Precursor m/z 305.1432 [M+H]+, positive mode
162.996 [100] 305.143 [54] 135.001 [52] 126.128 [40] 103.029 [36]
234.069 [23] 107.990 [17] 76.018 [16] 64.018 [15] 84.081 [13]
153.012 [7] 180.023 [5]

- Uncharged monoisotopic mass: 304.1358
- Empirical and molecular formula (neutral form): C15H20N4OS
- Which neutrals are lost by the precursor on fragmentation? C4H9N (pyrrolidine) to 234.069
- Top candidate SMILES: O=C(NCCCCN1CCCC1)c1ccc2nsnc2c1
- Instrument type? Orbitrap ID-X, MSn scans merged into one pseudo-MS2
- Energy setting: NCE 20/40/45/60 merged
